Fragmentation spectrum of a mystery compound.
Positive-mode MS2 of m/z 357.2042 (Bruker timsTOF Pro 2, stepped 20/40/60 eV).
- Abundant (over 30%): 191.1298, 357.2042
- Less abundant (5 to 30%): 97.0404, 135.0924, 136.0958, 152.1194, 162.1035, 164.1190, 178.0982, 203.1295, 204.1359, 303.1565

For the [M+H]+ case the neutral comes to 357.2042 - 1.0073 = 356.1969 Da.
Of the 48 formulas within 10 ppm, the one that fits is C18H24N6O2 (+2.4 ppm, RDBE 10).
Interpreting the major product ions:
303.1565 C14H19N6O2+, loss of C4H6
191.1298 C10H15N4+, loss of C8H10N2O2
Candidate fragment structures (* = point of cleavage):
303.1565 *n1c(=O)c2c(nc(-n3nc(CC)cc3CC)n2C)n(C)c1=O
Hit: 1-(but-2-en-1-yl)-8-(3,5-diethyl-1H-pyrazol-1-yl)-3,7-dimethyl-2,3,6,7-tetrahydro-1H-purine-2,6-dione, C18H24N6O2, C(C)c1cc(CC)n(-c2nc3c(c(=O)n(CC=CC)c(=O)n3C)n2C)n1
